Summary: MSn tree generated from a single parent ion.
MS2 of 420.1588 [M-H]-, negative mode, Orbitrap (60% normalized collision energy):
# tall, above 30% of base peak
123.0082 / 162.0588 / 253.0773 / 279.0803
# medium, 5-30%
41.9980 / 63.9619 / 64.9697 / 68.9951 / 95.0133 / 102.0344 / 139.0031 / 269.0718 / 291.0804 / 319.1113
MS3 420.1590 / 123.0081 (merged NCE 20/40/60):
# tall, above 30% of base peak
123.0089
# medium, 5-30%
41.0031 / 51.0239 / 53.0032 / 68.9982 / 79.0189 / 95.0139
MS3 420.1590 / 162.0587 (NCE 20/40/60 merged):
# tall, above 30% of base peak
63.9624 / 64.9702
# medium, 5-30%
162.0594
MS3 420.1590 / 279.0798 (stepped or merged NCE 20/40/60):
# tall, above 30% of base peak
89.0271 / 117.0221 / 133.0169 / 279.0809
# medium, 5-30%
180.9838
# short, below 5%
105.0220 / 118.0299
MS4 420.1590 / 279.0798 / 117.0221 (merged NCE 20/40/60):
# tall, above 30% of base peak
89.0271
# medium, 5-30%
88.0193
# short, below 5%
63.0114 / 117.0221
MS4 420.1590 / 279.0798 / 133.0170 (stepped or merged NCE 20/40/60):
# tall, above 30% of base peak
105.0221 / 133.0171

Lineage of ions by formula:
C20H26N3O5S-, minus C14H14N2O3 gives C6H12NO2S-
C20H26N3O5S-, minus C7H11NO2 gives C13H15N2O3S-
Formula	C20H27N3O5S
Smiles	CCc1noc(NC(C)=O)c1-c1ccc(OC)c(S(=O)(=O)N2CCC(C)CC2)c1
Name	N-(3-ETHYL-4-{4-METHOXY-3-[(4-METHYLPIPERIDIN-1-YL)SULFONYL]PHENYL}-1,2-OXAZOL-5-YL)ACETAMIDE
